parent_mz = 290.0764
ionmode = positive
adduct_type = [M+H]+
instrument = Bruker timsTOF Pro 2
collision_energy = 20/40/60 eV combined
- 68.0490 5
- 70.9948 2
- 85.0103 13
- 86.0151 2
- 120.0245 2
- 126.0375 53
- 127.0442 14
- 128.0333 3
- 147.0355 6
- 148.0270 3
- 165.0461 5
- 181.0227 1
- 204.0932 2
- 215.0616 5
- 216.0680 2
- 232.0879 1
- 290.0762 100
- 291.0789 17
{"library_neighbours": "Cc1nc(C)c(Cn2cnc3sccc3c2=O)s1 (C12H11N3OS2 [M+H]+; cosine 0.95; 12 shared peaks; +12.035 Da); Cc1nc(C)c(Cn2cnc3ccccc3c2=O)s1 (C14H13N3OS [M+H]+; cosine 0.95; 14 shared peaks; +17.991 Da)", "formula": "C14H12FN3OS", "smiles": "Cc1nc(C)c(Cn2cnc3cc(F)ccc3c2=O)s1"}
